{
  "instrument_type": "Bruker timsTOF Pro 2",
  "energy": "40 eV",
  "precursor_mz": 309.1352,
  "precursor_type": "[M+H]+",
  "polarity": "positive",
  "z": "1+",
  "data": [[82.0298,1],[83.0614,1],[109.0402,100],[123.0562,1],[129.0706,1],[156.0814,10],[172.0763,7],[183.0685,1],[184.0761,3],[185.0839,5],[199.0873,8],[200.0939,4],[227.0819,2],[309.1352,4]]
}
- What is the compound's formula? C17H16N4O2
- Groups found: amide; benzene ring; pyridine; pyrazole
- What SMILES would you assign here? Cn1cc(C(=O)NCc2ccnc(Oc3ccccc3)c2)cn1
